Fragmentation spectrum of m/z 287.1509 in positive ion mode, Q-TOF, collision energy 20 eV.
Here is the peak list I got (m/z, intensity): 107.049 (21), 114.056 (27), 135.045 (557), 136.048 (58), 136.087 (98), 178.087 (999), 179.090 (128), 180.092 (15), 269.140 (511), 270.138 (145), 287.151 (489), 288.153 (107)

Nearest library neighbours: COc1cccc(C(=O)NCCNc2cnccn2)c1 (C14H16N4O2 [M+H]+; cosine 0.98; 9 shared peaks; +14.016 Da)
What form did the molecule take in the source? [M+H]+
What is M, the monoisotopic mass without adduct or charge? 286.1430
Which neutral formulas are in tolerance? C15H18N4O2 (+2.3 ppm), C13H23N2O3P (-3.5 ppm), C14H23ClN2O2 (-4.1 ppm), C9H20F2N4O4 (-5.7 ppm); 23 CHNOPSFCl formulas within 10 ppm
What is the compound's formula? C15H18N4O2
Interpreted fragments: 269.140 C15H17N4O+; 178.087 C10H12NO2+; 136.087 C7H10N3+; 135.045 C8H7O2+
Structure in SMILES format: COc1cccc(C(=O)NCCNc2cncc(C)n2)c1
